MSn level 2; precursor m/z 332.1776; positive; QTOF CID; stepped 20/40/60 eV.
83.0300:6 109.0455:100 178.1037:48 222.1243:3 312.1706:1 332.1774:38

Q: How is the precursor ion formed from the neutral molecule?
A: [M+H]+
Q: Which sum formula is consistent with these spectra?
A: C18H22FN3O2
Q: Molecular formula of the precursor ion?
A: C18H23FN3O2+
Q: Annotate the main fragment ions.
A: 178.1037 C11H13FN+; 109.0455 C7H6F+
Q: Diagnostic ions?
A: 109.0455 = fluorobenzyl
Q: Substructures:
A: amide, tertiary amine, benzene ring, pyrrolidine, aryl fluoride
Q: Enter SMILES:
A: CCc1cc(CNC(=O)C2CCCN2Cc2ccc(F)cc2)on1
